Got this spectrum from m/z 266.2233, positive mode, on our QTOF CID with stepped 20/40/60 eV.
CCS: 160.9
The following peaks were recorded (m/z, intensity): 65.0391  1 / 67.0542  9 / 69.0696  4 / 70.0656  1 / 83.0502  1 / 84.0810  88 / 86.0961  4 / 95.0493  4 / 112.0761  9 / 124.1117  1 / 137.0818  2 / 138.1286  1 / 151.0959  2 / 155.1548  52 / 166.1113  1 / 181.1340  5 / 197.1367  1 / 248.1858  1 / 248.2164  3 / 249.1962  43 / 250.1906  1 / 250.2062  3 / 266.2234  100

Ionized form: [M+H]+. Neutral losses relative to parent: H3N (ammonia) to 249.1962. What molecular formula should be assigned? C15H27N3O. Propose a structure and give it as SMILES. NC1CCCC1C(=O)N1CCC(CN2CCCC2)C1. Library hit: 2-{3-[(pyrrolidin-1-yl)methyl]pyrrolidine-1-carbonyl}cyclopentan-1-amine.
